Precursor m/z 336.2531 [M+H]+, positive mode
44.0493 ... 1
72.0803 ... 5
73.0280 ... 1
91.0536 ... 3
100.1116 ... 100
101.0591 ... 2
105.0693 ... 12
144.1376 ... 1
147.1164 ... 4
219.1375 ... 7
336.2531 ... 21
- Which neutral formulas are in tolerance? C18H35F2NS (0.0 ppm), C20H33NO3 (-0.7 ppm), C15H34ClN5O (+1.9 ppm), C13H33N7OS (-2.7 ppm); 7 CHNOPSFCl formulas within 5 ppm
- Molecular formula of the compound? C20H33NO3
- Propose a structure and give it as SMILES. C(C)N(CC)CCOCCOC(=O)C(CC)(CC)c1ccccc1
- Any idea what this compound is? Oxeladin
- MS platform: Orbitrap ID-X
- CE: NCE 30
